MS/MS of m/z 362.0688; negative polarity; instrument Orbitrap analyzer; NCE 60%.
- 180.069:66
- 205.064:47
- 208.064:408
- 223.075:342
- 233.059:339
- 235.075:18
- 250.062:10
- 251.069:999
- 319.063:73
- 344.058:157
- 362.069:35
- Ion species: [M-H]-
- Proposed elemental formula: C20H14ClN3O2
- Neutral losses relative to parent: H2O (water) to 344.058; CHNO (isocyanic acid) to 319.063
- List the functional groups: amide, benzene ring, imidazole, aryl chloride
- Report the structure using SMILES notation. NC(=O)c1ccc2nc(-c3ccc(Oc4ccc(Cl)cc4)cc3)[nH]c2c1
